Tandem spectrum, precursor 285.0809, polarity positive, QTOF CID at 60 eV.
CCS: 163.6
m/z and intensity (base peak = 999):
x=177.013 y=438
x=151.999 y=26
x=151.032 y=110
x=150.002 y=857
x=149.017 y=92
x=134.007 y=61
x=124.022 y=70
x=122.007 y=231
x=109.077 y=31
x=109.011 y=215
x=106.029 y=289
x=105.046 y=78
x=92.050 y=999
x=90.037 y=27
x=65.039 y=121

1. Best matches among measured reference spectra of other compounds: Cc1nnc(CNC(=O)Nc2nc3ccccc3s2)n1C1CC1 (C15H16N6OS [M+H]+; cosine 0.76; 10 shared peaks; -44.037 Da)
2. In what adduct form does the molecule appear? [M+H]+
3. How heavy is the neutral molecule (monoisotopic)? 284.0732
4. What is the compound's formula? C14H12N4OS
5. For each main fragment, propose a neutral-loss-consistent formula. 177.013 C8H5N2OS+; 151.032 C7H7N2S+; 149.017 C7H5N2S+; 134.007 C7H4NS+; 109.077 C6H9N2+; 105.046 C6H5N2+; 92.050 C6H6N+
6. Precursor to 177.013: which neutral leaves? C6H8N2
7. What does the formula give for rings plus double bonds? 11
8. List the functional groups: urea; benzene ring; pyridine; thiazole
9. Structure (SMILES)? O=C(NCc1ccccn1)Nc1nc2ccccc2s1
